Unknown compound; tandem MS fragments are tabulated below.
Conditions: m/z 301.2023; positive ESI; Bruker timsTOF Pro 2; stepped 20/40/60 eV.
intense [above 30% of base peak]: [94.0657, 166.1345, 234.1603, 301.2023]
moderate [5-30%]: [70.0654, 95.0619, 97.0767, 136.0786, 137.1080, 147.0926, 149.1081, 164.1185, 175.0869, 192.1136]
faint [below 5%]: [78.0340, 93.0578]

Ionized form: [M+H-H2O]+. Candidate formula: C17H26N4O2. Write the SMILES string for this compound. CCc1noc(CC)c1CNCC1CCOC1c1cnn(C)c1. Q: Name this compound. [(3,5-diethyl-1,2-oxazol-4-yl)methyl]({[(2S,3R)-2-(1-methyl-1H-pyrazol-4-yl)oxolan-3-yl]methyl})amine.
